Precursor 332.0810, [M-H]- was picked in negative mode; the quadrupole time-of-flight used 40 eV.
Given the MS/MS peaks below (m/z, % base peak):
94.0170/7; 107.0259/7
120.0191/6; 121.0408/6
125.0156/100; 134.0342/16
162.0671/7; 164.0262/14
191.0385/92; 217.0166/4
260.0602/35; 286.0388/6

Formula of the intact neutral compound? C16H16ClN3O3. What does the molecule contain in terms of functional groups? carboxylic acid, amide, benzene ring, pyrazole, aryl chloride. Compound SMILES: O=C(NC1(C(=O)O)CCC1)c1cnn(Cc2ccccc2Cl)c1.
